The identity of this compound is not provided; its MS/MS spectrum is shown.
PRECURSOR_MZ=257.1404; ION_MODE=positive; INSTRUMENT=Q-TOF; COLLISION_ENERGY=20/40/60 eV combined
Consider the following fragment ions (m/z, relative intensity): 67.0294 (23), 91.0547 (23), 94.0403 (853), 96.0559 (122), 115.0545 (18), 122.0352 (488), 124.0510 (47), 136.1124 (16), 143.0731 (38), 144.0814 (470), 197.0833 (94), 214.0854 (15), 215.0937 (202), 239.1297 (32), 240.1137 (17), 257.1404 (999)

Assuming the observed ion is [M+H]+, M is 257.1404 - 1.0073 = 256.1331 Da.
Mass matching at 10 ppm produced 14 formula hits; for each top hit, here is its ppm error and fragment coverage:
C11H17FN4O2 -1.7 ppm, 65%
C14H16N4O +2.8 ppm, 100%
C9H16F4N4 +7.9 ppm, 23%
C7H13FN10 +8.8 ppm, 67%
For C14H16N4O, m/z 239.1297 corresponds to C14H15N4+; C7H13FN10 offers no such fragment.
Fragment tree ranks C14H16N4O first (+2.8 ppm, RDBE 9).
Fragment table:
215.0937 C11H11N4O+, loss of propene (C3H6)
144.0814 C10H10N+, loss of C4H7N3O
122.0352 C5H4N3O+, loss of C9H13N
96.0559 C4H6N3+, loss of C10H11NO
94.0403 C4H4N3+, loss of C10H13NO
Substructures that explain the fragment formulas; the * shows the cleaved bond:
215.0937 *c1ccccc1NC(=O)c1nccnc1N
122.0352 *C(=O)c1nccnc1N
96.0559 *c1nccnc1N
94.0403 *c1nccnc1N
Candidate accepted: CC(C)c1ccccc1NC(=O)c1nccnc1N, C14H16N4O.
